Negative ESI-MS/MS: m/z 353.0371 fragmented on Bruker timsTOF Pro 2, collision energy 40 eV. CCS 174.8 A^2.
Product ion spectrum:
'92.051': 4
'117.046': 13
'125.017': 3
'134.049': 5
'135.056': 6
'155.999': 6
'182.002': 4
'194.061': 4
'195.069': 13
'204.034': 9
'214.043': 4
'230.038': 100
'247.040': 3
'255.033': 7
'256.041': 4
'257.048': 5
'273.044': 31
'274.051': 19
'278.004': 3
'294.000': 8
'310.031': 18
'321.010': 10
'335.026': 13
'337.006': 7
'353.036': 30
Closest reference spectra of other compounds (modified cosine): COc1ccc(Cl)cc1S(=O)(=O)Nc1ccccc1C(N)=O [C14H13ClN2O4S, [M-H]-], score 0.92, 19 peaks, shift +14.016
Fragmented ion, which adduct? [M-H]-
What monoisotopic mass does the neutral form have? 354.0441
Predicted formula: C15H15ClN2O4S
Major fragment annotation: 335.026 C15H12ClN2O3S-, 310.031 C14H13ClNO3S-, 117.046 C7H5N2-
Anyone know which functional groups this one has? amide; methoxy; aniline nitrogen; sulfonamide; benzene ring; aryl chloride
Can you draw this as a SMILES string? COc1cc(C)c(Cl)cc1S(=O)(=O)Nc1ccccc1C(N)=O
